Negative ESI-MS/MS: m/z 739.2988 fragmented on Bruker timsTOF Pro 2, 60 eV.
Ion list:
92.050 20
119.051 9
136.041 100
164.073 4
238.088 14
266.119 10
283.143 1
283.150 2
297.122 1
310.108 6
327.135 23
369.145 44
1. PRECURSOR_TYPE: [2M-H]-
2. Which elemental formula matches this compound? C20H22N2O5
3. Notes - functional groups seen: carboxylic acid, amide, benzene ring
4. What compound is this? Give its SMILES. CCOc1ccccc1C(CC(=O)Nc1ccc(C(=O)O)cc1)NC(C)=O
